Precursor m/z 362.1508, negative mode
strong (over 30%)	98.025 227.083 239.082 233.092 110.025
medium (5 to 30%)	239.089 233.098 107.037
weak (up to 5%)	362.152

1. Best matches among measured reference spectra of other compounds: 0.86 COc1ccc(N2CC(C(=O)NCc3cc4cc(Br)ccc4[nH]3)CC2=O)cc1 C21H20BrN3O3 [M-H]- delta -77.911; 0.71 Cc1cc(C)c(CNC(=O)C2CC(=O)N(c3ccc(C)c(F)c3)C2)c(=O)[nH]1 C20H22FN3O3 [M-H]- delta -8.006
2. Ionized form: [M-H]-
3. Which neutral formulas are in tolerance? C13H22F5N3O3 (-0.2 ppm), C21H21N3O3 (-0.6 ppm), C19H26NO4P (-5.1 ppm); 67 CHNOPSFCl formulas within 10 ppm
4. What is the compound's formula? C21H21N3O3
5. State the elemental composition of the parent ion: C21H20N3O3-
6. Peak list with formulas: 239.082 C14H11N2O2-, 227.083 C13H11N2O2-, 98.025 C4H4NO2-
7. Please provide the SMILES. c1cccc(OC)c1N1CC(C(=O)NCc2cc3ccccc3[nH]2)CC1=O
8. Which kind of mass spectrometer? Bruker timsTOF Pro 2
9. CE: 20 eV
10. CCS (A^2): 199.5
